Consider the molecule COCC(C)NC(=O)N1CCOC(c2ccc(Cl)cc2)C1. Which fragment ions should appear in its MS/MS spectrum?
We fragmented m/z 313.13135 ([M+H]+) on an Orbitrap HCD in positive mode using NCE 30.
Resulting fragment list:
<moz>58.06507 70.02864 72.04427 73.06467 90.09129 139.03078 178.04192 180.05740 196.05223 198.06793 206.03673 224.04741 281.10523</moz>
<height>0.06 0.16 0.15 0.05 0.03 0.03 0.03 0.06 0.03 1.00 0.04 0.28 0.22</height>
<ion>"C3H8N+" "C3H4NO+" "C3H6NO+" "C4H9O+" "C4H12NO+" "C8H8Cl+" "C10H9ClN+" "C10H11ClN+" "C10H11ClNO+" "C10H13ClNO+" "C11H9ClNO+" "C11H11ClNO2+" "C14H18ClN2O2+"</ion>
